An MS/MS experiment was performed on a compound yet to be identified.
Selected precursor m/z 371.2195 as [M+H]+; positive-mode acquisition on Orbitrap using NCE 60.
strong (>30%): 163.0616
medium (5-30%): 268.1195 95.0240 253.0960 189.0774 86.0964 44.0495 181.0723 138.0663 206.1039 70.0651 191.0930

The [M+H]+ assignment implies a neutral mass of 371.2195 - 1.0073 = 370.2122 Da.
Formula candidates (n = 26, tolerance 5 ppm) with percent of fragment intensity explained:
C16H35FN2O2S2 -0.5 ppm, 84%
C19H26N6O2 +1.3 ppm, 100%
C16H27FN6O3 -1.7 ppm, 78%
C19H34N2OS2 +2.6 ppm, 97%
C14H27ClN10 +3.7 ppm, 96%
Record: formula C19H26N6O2; mass accuracy +1.3 ppm; RDBE 10; chosen by fragment support.
So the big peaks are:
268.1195 C14H14N5O+, loss of C5H13NO
189.0774 C9H9N4O+, loss of C10H18N2O
163.0616 C7H7N4O+, loss of C12H20N2O
86.0964 C5H12N+, loss of C14H15N5O2
44.0495 C2H6N+, loss of C17H21N5O2
Correct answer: COc1ccc(NC(=O)c2cnc(N3CCN(C(C)C)CC3)nc2N)cc1 with formula C19H26N6O2
